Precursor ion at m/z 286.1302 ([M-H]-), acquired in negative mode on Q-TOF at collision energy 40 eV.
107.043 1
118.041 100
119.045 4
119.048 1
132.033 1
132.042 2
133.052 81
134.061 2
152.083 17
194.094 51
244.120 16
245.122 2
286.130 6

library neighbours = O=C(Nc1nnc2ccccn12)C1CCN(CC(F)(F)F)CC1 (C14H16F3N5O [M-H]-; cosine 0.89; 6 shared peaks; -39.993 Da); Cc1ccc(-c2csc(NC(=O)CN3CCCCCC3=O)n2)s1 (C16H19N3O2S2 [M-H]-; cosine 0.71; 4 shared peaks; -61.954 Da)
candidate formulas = C14H17N5O2 (-2.6 ppm), C12H22N3O3P (-8.4 ppm), C9H23ClFN5S (+9.8 ppm); 18 CHNOPSFCl formulas within 10 ppm
formula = C14H17N5O2
fragments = 244.120 C12H14N5O-; 133.052 C6H5N4-; 118.041 C6H4N3-
groups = amide, pyridine, piperidine
smiles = CC(=O)N1CCC(C(=O)Nc2nnc3ccccn23)CC1
